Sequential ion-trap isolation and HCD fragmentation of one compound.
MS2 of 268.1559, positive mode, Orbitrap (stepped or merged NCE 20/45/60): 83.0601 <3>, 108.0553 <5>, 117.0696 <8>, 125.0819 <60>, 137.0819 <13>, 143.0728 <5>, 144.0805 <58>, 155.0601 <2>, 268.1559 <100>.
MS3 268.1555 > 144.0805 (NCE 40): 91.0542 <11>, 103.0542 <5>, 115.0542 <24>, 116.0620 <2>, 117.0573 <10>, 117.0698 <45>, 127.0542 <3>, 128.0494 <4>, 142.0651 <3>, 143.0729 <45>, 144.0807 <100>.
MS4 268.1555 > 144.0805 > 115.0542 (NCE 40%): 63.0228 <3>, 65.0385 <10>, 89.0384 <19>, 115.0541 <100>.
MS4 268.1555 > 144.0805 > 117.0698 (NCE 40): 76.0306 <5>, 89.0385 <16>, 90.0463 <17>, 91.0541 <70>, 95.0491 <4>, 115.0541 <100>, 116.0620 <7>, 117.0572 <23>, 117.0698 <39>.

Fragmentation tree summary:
C15H18N5+ -(C5H8N4)-> C10H10N+ -(CH3N)-> C9H7+
C15H18N5+ -(C5H8N4)-> C10H10N+ -(CHN)-> C9H9+
What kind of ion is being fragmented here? [M+H]+
Based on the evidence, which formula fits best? C15H17N5
Which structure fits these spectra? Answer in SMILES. Cc1cc(N)nc(NCCc2c[nH]c3ccccc23)n1
